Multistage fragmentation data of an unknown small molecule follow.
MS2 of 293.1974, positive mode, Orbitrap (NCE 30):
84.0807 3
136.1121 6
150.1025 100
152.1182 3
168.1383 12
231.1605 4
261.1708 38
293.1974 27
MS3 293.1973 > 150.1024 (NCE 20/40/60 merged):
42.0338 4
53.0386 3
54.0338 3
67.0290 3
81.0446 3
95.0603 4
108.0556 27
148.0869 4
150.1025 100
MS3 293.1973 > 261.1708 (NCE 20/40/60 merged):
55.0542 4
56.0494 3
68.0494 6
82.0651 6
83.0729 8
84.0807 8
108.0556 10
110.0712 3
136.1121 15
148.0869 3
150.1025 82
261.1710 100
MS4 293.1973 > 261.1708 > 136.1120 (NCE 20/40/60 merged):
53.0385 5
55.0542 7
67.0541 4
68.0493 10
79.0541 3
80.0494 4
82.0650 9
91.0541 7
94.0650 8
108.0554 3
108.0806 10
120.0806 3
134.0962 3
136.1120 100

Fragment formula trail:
C15H25N4O2+ -(C7H13NO2)-> C8H12N3+
C15H25N4O2+ -(CH4O)-> C14H21N4O+ -(C5H7N3O)-> C9H14N+
{"adduct": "[M+H]+", "formula": "C15H24N4O2", "smiles": "COC1CCCN(C2CCCN(c3cnn(C)c3)C2=O)C1"}
